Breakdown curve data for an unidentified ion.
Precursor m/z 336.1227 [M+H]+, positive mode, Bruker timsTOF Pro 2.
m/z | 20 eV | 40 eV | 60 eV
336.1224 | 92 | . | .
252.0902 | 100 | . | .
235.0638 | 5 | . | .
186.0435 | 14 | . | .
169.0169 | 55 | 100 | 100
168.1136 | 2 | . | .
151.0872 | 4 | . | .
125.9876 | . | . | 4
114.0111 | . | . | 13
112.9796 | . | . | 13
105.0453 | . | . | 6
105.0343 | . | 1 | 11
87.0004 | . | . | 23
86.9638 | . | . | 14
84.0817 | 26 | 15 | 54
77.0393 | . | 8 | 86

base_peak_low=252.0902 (C12H15ClN3O+); base_peak_high=169.0169 (C7H6ClN2O+)
{"fragments": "252.0902 C12H15ClN3O+; 186.0435 C7H9ClN3O+; 169.0169 C7H6ClN2O+; 84.0817 C5H10N+", "formula": "C15H18ClN5O2", "smiles": "O=C(NC1CCCC1Oc1cn[nH]c1)c1[nH]nc(C2CC2)c1Cl"}
